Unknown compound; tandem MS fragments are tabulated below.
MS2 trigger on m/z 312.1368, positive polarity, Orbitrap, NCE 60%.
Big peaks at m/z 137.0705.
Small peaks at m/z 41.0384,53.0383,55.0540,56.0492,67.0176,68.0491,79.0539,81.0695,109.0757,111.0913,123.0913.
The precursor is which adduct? [M+H]+. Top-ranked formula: C14H21N3O3S. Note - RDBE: 6. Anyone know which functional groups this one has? amide; sulfone; pyrazole. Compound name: N-(1,1-dioxo-1lambda6-thiolan-3-yl)-1,3,5-trimethyl-N-(prop-2-en-1-yl)-1H-pyrazole-4-carboxamide. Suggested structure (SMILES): C=CCN(C(=O)c1c(C)nn(C)c1C)C1CCS(=O)(=O)C1.
